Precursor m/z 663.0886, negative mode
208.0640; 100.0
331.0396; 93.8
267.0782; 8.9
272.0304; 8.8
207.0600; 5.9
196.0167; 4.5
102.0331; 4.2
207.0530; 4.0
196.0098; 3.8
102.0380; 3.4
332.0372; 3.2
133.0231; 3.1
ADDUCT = [2M-H]-
FORMULA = C15H12N2O5S
PRECURSOR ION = C30H23N4O10S2-
FRAGMENTS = 331.0396 C15H11N2O5S-, 102.0331 C7H4N-
GROUPS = carboxylic acid; methoxy; aniline nitrogen; nitrile; sulfonamide; benzene ring
SMILES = c1(S(=O)(=O)Nc2cccc(C(=O)O)c2)ccc(C#N)cc1OC
NAME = 3-(4-cyano-2-methoxybenzenesulfonamido)benzoic acid
INSTRUMENT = Bruker timsTOF Pro 2
COLLISION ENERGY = 60 eV
CCS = 235.8
